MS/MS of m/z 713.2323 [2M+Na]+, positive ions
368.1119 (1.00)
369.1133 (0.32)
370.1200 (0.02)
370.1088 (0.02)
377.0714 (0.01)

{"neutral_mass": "345.1226", "formula": "C19H15N5O2", "fragments": "368.1119 C19H15N5NaO2+", "instrument": "Bruker timsTOF Pro 2", "collision_energy": "40 eV", "ccs": "264.8"}
